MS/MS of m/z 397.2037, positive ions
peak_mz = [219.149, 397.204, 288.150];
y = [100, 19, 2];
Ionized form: [M+H]+. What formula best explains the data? C22H25FN4O2. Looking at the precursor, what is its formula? C22H26FN4O2+. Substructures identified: tertiary amine; benzene ring; piperidine; pyrimidine; aryl fluoride. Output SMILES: Cc1nc2cc(F)ccc2c(=O)n1CC1CCN(Cc2cc(C3CC3)on2)CC1. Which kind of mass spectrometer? Orbitrap ID-X. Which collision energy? NCE 20%.
